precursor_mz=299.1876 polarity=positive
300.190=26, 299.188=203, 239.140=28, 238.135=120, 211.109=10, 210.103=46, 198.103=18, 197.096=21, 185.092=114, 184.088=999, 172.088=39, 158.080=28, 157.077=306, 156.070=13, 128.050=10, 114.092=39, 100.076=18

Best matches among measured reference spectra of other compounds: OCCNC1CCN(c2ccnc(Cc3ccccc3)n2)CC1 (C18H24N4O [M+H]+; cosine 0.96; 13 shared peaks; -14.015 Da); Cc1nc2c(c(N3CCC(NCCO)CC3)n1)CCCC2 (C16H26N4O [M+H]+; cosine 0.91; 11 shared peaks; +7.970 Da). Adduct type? [M+H]+. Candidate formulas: C17H22N4O (+3.2 ppm), C17H30S2 (+4.8 ppm), C14H28F2O2S (+8.4 ppm); 16 CHNOPSFCl formulas within 10 ppm. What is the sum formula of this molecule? C17H22N4O. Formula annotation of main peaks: 238.135 C15H16N3+; 210.103 C13H12N3+; 184.088 C11H10N3+; 172.088 C10H10N3+; 157.077 C10H9N2+; 114.092 C6H12NO+. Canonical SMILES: OCCNC1CCN(c2cc(-c3ccccc3)ncn2)CC1. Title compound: 2-{[1-(6-phenylpyrimidin-4-yl)piperidin-4-yl]amino}ethan-1-ol. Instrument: Bruker timsTOF Pro 2. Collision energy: 40 eV. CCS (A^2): 178.1.
